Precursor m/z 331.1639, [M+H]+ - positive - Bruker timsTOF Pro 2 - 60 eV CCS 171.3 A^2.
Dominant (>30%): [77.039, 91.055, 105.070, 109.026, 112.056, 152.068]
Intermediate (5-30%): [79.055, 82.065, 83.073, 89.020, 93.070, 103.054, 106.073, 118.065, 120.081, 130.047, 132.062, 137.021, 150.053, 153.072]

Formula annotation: C16H21F3N2O2. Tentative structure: N(Cc1ccccc1COC)C(=O)C1CN(C)CC1C(F)(F)F.
